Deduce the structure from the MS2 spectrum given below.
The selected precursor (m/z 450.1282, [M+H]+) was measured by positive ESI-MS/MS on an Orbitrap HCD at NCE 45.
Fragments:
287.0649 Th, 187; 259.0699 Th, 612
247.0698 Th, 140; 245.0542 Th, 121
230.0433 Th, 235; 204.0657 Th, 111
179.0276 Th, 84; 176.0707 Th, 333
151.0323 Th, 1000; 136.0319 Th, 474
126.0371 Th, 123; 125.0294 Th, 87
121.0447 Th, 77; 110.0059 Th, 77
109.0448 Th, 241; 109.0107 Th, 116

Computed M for [M+H]+: 450.1282 - 1.0073 = 449.1209
136 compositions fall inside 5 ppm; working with C24H20FN3O3S (0.0 ppm; RDBE 16).
Fragments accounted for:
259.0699 C14H12FN2S+, loss of C10H9NO3
176.0707 C10H10NO2+, loss of C14H11FN2OS
151.0323 C7H7N2S+, loss of C17H14FNO3
136.0319 C8H5FO+, loss of C16H16N3O2S
109.0448 C7H6F+, loss of C17H15N3O3S; fluorobenzyl
Candidate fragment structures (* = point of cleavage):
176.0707 *COc1cccc2c1CCNC2=O
151.0323 *C1CC(c2cccs2)=NN1*
109.0448 *C(*)c1ccc(F)cc1
What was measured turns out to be O=C1NCCc2c(OCC(=O)N3N=C(c4cccs4)CC3c3ccc(F)cc3)cccc21, i.e. C24H20FN3O3S.
Molecule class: Isoquinolones and derivatives
